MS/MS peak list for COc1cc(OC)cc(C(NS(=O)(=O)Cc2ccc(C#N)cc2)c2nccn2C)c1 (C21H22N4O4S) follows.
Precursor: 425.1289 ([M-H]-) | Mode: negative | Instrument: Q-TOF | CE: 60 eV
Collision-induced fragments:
63.963 (29, O2S-), 77.966 (14, NO2S-), 102.034 (2, C7H4N-), 116.051 (100, C8H6N-)
CCS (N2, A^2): 199.4
